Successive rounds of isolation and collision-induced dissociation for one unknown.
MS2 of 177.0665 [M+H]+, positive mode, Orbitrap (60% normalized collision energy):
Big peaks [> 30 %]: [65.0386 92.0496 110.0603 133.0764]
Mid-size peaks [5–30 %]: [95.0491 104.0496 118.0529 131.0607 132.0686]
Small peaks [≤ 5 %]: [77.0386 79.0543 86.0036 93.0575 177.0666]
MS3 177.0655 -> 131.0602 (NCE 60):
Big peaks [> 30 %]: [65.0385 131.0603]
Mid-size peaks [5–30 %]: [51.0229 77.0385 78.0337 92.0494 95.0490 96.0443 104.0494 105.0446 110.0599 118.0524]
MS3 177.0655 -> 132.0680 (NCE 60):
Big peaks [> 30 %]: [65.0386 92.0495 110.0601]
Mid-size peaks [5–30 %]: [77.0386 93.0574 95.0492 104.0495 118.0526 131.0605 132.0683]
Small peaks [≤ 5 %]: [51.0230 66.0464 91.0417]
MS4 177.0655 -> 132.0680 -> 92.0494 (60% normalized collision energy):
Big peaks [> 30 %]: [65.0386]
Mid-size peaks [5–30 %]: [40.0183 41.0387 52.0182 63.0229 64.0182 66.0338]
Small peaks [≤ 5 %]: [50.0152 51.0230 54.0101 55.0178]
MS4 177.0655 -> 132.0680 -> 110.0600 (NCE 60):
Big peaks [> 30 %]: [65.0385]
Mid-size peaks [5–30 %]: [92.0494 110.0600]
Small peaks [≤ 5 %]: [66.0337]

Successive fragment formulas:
C9H9N2O2+ -(CH2O2)-> C8H7N2+
C9H9N2O2+ -(CHO2)-> C8H8N2+ -(C2H2N)-> C6H6N+
1. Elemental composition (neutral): C9H8N2O2
2. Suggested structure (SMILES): Cc1ccn2c(C(=O)O)cnc2c1
3. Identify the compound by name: 7-methylimidazo[1,2-a]pyridine-3-carboxylic acid
